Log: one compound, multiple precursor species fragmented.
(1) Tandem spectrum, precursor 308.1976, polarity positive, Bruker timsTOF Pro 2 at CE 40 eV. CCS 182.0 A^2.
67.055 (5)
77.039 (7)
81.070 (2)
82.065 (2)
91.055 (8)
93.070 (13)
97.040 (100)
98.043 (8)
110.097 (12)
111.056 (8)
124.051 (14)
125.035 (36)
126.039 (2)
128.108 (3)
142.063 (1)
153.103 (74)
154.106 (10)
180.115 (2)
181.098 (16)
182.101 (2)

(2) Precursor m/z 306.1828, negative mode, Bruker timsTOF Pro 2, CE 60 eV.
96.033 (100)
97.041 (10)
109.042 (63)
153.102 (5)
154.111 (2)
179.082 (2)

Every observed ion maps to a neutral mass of 307.1903 from 308.1976 as [M+H]+; 307.1901 from 306.1828 as [M-H]-.
{"formula": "C16H25N3O3", "fragments": "from the [M-H]- precursor, 153.102 C8H13N2O-; 109.042 C5H5N2O-; 97.041 C4H5N2O-; 96.033 C4H4N2O-", "smiles": "CC(C)Cn1[nH]c(CC(=O)NC2CC(O)C23CCC3)cc1=O", "name": "N-{3-hydroxyspiro[3.3]heptan-1-yl}-2-[1-(2-methylpropyl)-5-oxo-2,5-dihydro-1H-pyrazol-3-yl]acetamide"}
